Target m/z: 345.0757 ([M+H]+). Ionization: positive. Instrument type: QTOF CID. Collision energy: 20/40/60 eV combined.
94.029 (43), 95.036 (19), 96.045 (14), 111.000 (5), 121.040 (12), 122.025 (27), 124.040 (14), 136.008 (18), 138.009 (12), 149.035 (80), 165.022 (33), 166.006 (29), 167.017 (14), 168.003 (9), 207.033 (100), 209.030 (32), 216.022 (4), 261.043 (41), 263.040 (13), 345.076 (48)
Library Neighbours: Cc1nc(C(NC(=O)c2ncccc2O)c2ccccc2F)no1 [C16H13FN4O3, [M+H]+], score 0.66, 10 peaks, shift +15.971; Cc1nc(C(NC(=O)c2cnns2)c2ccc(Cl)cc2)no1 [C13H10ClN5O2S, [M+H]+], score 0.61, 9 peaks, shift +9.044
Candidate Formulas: C21H12O5 (-0.1 ppm), C13H22ClFO3S2 (+0.4 ppm), C16H13ClN4O3 (+2.3 ppm), C10H14F6O6 (-3.0 ppm), C9H18ClFN6OS2 (+8.2 ppm); 116 CHNOPSFCl formulas within 10 ppm
Formula: C16H13ClN4O3
Fragments: 207.033 C10H8ClN2O+; 149.035 C7H5N2O2+; 94.029 C5H4NO+
Name: N-[(4-chlorophenyl)(5-methyl-1,2,4-oxadiazol-3-yl)methyl]-5-hydroxypyridine-3-carboxamide
Smiles: c1(O)cncc(C(=O)NC(c2ccc(Cl)cc2)c2noc(C)n2)c1
